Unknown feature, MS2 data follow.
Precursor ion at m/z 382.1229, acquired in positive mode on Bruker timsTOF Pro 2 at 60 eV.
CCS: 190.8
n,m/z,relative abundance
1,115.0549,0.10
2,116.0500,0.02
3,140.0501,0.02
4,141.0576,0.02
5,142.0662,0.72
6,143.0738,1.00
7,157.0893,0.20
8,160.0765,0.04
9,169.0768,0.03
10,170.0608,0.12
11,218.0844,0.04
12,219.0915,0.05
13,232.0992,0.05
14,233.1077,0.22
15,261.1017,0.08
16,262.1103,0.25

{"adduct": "[M+H]+", "formula": "C20H19N3O3S", "smiles": "Cc1cc(C(=O)Nc2ccc(S(=O)(=O)NC3CC3)cc2)c2ccccc2n1"}
